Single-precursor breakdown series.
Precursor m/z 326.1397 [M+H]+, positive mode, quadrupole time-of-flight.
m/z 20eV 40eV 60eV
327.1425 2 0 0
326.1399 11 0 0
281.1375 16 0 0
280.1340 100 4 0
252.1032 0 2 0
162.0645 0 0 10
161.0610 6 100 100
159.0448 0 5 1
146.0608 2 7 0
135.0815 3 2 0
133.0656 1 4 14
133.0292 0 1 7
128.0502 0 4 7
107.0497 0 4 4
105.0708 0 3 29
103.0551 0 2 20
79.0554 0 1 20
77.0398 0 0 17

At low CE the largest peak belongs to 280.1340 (C18H18NO2+); by high CE, 161.0610 (C10H9O2+) is largest.
Fragments	280.1340 C18H18NO2+; 161.0610 C10H9O2+; 133.0656 C9H9O+; 105.0708 C8H9+; 103.0551 C8H7+; 79.0554 C6H7+; 77.0398 C6H5+
Formula	C19H19NO4
Smiles	c1c(C(=O)Nc2cccc(C(C)C(=O)O)c2)ccc2c1CC(C)O2
